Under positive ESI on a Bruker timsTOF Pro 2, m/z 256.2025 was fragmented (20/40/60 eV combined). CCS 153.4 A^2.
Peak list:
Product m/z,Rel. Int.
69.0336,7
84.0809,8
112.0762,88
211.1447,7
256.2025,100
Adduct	[M+H]+
Candidate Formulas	C13H25N3O2 (+2.1 ppm)
Formula	C13H25N3O2
Fragments	211.1447 C11H19N2O2+, 112.0762 C6H10NO+, 84.0809 C5H10N+
Smiles	CN(C)CC1CN(CCN2CCCC2=O)CCO1
